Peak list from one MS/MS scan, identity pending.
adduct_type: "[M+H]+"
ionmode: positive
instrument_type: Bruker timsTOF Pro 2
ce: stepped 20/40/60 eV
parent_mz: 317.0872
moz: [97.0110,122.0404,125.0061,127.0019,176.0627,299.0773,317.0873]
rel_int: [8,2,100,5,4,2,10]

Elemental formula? C15H13FN4OS. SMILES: Cc1ccsc1C(=O)NCc1nc(-c2ccc(F)cc2)n[nH]1.
